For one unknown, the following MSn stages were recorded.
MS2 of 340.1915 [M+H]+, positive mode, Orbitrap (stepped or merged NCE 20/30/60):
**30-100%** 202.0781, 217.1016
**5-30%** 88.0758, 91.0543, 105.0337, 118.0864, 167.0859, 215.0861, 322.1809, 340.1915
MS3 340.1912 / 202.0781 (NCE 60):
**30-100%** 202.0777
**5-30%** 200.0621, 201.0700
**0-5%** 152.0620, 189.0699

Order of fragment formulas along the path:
C21H26NO3+, minus C5H16NO3 gives C16H10+
Formula: C21H25NO3
Smiles: OCCN(CC#CCC(O)(c1ccccc1)c1ccccc1)CCO
